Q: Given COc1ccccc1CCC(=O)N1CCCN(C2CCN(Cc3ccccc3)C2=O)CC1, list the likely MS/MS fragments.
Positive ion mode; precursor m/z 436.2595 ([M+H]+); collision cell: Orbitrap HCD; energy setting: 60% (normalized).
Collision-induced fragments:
#m/z	Intensität
58.065	0.22
70.065	0.04
72.081	0.10
84.080	0.16
86.096	0.07
91.054	0.56
93.070	0.04
109.065	0.03
120.080	0.16
121.065	0.68
127.123	1.00
135.080	0.13
163.075	0.05
203.118	0.04
203.154	0.04
217.133	0.19
220.133	0.07
231.149	0.09
232.133	0.03
274.191	0.25
